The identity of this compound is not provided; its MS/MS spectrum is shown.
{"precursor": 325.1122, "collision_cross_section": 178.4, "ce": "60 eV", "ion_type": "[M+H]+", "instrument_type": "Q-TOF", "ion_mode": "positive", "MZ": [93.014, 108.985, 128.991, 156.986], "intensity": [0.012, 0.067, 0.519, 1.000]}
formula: C16H18ClFN2O2
smiles: O=C(c1ccc(Cl)cc1F)N1CCN(C(=O)C2CCC2)CC1
name: 1-(4-chloro-2-fluorobenzoyl)-4-cyclobutanecarbonylpiperazine
